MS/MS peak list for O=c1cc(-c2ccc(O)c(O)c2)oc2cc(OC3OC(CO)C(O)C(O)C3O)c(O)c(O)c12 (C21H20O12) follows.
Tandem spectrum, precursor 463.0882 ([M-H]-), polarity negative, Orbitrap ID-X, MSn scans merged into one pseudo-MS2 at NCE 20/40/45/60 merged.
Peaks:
strong (>30%): 300.0275 301.0353
medium (5-30%): 65.0032 133.0295 135.0452 136.9880 139.0037 463.0878
